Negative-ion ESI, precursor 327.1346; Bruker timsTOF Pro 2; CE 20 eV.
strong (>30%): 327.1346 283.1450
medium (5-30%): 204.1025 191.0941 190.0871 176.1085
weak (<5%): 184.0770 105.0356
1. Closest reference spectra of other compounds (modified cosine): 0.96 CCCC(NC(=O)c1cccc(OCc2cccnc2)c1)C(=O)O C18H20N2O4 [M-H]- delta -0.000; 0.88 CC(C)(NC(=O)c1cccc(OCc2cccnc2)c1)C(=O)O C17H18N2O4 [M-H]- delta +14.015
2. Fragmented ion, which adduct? [M-H]-
3. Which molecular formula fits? C18H20N2O4
4. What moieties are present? carboxylic acid, amide, benzene ring, pyridine
5. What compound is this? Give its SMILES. CC(C)C(NC(=O)c1cccc(OCc2cccnc2)c1)C(=O)O
